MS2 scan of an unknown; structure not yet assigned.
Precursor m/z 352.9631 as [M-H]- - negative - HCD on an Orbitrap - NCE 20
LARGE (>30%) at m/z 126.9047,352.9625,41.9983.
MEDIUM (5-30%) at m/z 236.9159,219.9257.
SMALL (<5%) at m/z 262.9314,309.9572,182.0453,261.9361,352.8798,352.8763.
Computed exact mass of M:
353.9713
Can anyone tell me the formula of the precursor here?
C9H10IN2O5-
Give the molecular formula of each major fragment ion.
309.9572 C8H9INO4-; 262.9314 C6H4IN2O2-; 236.9159 C4H2IN2O2-; 182.0453 C8H8NO4-; 126.9047 I-; 41.9983 CNO-
Propose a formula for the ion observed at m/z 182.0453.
C8H8NO4-
What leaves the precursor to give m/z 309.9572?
CHNO
What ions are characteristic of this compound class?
126.9047 = iodide, 41.9983 = cyanate
Neutral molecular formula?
C9H11IN2O5
How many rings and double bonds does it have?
5
Predicted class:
Nucleosides, nucleotides, and analogues > Pyrimidine nucleosides > Pyrimidine 2-deoxyribonucleosides
Annotated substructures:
alcohol; pyrimidine
SMILES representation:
O=c1[nH]c(=O)n(C2CC(O)C(CO)O2)cc1I
Chemical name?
idoxuridine
